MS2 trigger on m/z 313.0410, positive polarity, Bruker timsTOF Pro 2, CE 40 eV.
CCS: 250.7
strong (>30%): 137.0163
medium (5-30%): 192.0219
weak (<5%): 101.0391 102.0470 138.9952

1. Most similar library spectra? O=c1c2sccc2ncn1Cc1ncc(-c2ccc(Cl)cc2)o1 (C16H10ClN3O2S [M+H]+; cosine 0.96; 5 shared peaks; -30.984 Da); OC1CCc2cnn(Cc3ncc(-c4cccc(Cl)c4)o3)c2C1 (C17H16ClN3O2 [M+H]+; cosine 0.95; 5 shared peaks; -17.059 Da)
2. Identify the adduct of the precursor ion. [M+H]+
3. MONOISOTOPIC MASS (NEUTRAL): 312.0335
4. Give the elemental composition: C13H13ClN2O3S
5. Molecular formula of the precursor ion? C13H14ClN2O3S+
6. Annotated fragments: 192.0219 C10H7ClNO+
7. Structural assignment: n1cc(-c2ccc(Cl)cc2)oc1CN1CCCS1(=O)=O
